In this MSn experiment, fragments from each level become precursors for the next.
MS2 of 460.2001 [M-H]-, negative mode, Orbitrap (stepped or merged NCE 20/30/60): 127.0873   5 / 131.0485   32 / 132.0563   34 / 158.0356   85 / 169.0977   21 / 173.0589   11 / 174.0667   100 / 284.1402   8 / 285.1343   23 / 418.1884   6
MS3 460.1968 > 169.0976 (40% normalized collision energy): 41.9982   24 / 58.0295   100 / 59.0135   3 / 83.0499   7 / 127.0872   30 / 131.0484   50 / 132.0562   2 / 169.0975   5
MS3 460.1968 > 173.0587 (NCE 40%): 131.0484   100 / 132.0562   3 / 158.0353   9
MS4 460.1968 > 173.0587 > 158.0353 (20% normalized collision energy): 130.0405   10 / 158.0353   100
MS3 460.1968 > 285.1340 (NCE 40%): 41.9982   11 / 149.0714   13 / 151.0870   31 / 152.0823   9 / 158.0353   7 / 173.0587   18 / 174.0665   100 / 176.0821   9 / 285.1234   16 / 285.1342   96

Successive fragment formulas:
C25H26N5O4- -(C16H19N2O3)-> C9H7N3O- -(CH3)-> C8H4N3O-
C25H26N5O4- -(C10H9NO2)-> C15H17N4O2-
{"formula": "C25H27N5O4", "class": "Azoles / Oxadiazoles", "smiles": "CC(=O)Nc1ccc(CC(=O)N2CCCC(c3nc(-c4ccc(NC(C)=O)cc4)no3)C2)cc1", "name": "N-[4-(5-{1-[2-(4-ACETAMIDOPHENYL)ACETYL]PIPERIDIN-3-YL}-1,2,4-OXADIAZOL-3-YL)PHENYL]ACETAMIDE"}
